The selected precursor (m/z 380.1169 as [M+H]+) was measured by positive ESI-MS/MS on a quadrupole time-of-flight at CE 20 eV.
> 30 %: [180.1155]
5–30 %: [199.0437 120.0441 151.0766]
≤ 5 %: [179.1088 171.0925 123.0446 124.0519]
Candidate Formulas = C14H17F4N5OS (+1.7 ppm), C18H21NO6S (+1.8 ppm), C9H15ClF5N9 (+9.8 ppm); 123 CHNOPSFCl formulas within 10 ppm
Formula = C18H21NO6S
Precursor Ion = C18H22NO6S+
Fragments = 199.0437 C9H11O3S+, 180.1155 C11H16O2+, 151.0766 C9H11O2+, 120.0441 C7H6NO+
Smiles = CCOc1cc(S(=O)(=O)Nc2cccc(C(=O)O)c2)c(OCC)cc1C
